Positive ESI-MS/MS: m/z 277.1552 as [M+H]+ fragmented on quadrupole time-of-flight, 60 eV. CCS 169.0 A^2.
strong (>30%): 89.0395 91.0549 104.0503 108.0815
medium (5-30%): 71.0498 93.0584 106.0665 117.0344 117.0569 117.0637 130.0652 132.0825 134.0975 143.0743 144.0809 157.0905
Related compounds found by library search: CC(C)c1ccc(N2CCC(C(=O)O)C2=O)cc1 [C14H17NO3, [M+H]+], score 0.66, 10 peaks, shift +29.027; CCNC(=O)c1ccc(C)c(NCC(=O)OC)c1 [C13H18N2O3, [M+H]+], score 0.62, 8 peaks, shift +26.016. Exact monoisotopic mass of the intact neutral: 276.1474. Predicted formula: C15H20N2O3. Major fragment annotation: 104.0503 C7H6N+; 91.0549 C7H7+; 89.0395 C7H5+. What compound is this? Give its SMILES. CCNC(=O)c1ccc(C)c(NC(=O)C2CCCO2)c1. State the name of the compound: (2R)-N-[5-(ethylcarbamoyl)-2-methylphenyl]oxolane-2-carboxamide.
